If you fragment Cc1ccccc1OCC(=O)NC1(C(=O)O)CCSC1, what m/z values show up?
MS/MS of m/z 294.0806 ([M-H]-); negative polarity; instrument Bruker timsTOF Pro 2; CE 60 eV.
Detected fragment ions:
<106.041, 0.052>[C7H6O-] <107.050, 1.000>[C7H7O-] <130.066, 0.106>[C9H8N-]
Collision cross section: 180.3
